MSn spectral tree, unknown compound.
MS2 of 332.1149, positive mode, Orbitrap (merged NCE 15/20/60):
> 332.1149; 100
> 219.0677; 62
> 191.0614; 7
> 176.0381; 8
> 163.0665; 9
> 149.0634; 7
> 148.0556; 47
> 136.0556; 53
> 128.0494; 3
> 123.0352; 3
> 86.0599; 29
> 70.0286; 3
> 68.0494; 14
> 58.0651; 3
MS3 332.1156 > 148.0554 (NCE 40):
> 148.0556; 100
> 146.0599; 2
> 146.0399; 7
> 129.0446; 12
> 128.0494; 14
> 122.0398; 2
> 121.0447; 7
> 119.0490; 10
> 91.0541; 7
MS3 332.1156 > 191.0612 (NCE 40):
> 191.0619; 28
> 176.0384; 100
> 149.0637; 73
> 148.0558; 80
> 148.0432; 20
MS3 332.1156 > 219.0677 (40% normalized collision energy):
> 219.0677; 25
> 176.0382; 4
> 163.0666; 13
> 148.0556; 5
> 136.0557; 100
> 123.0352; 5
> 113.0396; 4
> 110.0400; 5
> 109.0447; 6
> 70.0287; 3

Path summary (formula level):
C15H15FN5O3+ -(C5H7NO2)-> C10H8FN4O+
Ion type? [M+H]+
What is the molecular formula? C15H14FN5O3
Identify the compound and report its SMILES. Cc1c(N2C(=O)C3CC(O)CN3C2=O)nnn1-c1ccc(F)cc1
